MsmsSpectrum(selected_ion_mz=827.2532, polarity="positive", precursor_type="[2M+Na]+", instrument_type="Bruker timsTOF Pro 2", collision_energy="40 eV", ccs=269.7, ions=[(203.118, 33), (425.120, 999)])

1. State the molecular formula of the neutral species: C20H17F3N4O2
2. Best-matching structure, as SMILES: NC(=O)C1(c2ccccc2)CCN(Cc2nc(-c3cc(F)c(F)c(F)c3)no2)C1
